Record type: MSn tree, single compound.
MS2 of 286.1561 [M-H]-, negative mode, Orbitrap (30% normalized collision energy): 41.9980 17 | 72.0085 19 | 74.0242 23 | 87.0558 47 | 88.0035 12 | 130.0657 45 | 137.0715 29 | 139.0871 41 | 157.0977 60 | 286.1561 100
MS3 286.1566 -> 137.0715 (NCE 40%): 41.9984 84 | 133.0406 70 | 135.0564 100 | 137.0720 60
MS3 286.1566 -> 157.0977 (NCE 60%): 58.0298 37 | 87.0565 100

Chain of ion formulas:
C16H20N3O2- -(C9H11NO)-> C7H9N2O-
C16H20N3O2- -(C9H7N)-> C7H13N2O2-
- State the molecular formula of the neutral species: C16H21N3O2
- Compound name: (2R)-2-amino-1-(3-hydroxypiperidin-1-yl)-3-(1H-indol-3-yl)propan-1-one
- Please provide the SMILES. NC(Cc1c[nH]c2ccccc12)C(=O)N1CCCC(O)C1
